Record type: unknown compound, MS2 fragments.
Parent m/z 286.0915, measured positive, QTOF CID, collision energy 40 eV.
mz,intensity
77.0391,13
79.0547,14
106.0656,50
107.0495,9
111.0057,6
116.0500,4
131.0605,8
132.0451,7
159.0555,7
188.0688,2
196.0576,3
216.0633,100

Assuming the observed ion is [M+H]+, M is 286.0915 - 1.0073 = 285.0842 Da.
With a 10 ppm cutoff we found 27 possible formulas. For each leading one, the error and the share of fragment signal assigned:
C11H10F3N5O +1.7 ppm, 100%
C7H17FN5O2PS +6.2 ppm, 100%
C13H11N5O3 -6.9 ppm, 100%
C11H10F3N5O and C13H11N5O3 tie on the fragments. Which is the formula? C11H10F3N5O (+1.7 ppm, RDBE 8).
Subformula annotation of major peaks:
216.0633 C10H9F3NO+, loss of CH2N4
196.0576 C10H8F2NO+, loss of CH3FN4
132.0451 C8H6NO+, loss of C3H5F3N4
116.0500 C8H6N+, loss of C3H5F3N4O
111.0057 C3H2F3O+, loss of C8H9N5
106.0656 C7H8N+, loss of C4H3F3N4O
79.0547 C6H7+, loss of C5H4F3N5O
77.0391 C6H5+, loss of C5H6F3N5O; phenyl
Give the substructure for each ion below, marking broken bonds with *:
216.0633 *Cc1cccc(NC(=O)CC(F)(F)F)c1
111.0057 *C(=O)CC(F)(F)F
106.0656 *Cc1cccc(N*)c1
79.0547 *c1cccc(*)c1
Our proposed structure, O=C(CC(F)(F)F)Nc1cccc(Cc2nn[nH]n2)c1, matches the formula C11H10F3N5O.
